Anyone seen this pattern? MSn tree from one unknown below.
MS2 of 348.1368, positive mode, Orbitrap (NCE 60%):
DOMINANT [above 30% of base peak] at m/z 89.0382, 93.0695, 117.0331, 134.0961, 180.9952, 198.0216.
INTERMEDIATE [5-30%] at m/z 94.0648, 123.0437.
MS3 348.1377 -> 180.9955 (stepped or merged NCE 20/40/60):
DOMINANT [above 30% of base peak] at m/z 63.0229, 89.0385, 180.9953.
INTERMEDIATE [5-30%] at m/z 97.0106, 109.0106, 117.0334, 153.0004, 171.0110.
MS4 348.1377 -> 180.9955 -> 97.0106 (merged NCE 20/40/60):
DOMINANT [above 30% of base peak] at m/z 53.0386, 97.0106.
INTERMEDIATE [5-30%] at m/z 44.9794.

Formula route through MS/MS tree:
C17H22N3O3S+ -(C9H17N3)-> C8H5O3S+
1. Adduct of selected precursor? [M+H]+
2. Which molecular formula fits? C17H21N3O3S
3. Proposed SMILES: c1ccc(C2CCCN2C(=O)c2cccc(S(N)(=O)=O)c2C)n1C
